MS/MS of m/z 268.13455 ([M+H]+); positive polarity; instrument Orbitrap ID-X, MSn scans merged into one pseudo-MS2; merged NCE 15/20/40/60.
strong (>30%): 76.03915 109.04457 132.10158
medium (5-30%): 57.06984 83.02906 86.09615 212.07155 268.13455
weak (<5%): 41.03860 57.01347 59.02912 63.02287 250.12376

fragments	132.10158 C6H14NO2+; 109.04457 C7H6F+; 86.09615 C5H12N+; 76.03915 C2H6NO2+; 57.06984 C4H9+
formula	C14H18FNO3
smiles	CCC(C)N(CC(=O)O)C(=O)Cc1ccccc1F
